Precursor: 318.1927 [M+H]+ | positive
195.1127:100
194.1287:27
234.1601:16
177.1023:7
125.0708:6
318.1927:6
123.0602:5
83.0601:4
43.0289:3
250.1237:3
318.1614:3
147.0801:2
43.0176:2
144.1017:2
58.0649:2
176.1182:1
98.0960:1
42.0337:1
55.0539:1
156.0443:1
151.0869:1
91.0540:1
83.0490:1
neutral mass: 317.1852
candidate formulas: C16H23N5O2 (+0.8 ppm), C16H31NOS2 (+2.3 ppm), C13H24FN5O3 (-2.8 ppm), C11H24ClN9 (+3.5 ppm); 10 CHNOPSFCl formulas within 5 ppm
formula: C16H23N5O2
smiles: Cc1nc(C(C)(C)NC(=O)c2cc(C3CCCCC3)[nH]n2)no1
instrument: Orbitrap ID-X
collision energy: stepped or merged NCE 20/30/60
